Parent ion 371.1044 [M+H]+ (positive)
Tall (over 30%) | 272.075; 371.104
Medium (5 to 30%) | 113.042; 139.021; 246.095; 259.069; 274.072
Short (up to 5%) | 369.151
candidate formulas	C17H17F3N2O2S (+2.3 ppm), C10H17F6N4O2P (-6.0 ppm), C10H14F4N8OS (+6.4 ppm), C16H19FN2O5S (-7.4 ppm), C13H21Cl2F5N2 (-8.3 ppm); 147 CHNOPSFCl formulas within 10 ppm
formula	C17H17F3N2O2S
smiles	CCc1ccsc1C(=O)Nc1cc(C(=O)NCC(F)(F)F)ccc1C
name	3-ethyl-N-{2-methyl-5-[(2,2,2-trifluoroethyl)carbamoyl]phenyl}thiophene-2-carboxamide
instrument	Bruker timsTOF Pro 2
collision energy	20 eV
ccs	189.9
